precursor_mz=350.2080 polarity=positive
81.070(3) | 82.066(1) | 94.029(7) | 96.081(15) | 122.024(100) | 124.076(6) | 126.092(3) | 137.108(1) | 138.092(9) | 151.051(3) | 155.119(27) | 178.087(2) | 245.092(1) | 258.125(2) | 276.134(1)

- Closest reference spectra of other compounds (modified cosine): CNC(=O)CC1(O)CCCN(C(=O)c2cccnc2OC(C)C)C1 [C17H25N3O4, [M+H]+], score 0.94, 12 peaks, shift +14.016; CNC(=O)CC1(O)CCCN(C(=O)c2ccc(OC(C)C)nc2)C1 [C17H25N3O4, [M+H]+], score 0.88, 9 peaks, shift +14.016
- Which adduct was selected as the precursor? [M+H]+
- Molecular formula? C18H27N3O4
- Can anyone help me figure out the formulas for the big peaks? 155.119 C8H15N2O+; 122.024 C6H4NO2+; 96.081 C6H10N+
- Assigned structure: CNC(=O)CC1(O)CCCN(C(=O)c2cccnc2OCC(C)C)C1
- Instrument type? Bruker timsTOF Pro 2
- Energy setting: 40 eV
- CCS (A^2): 182.3
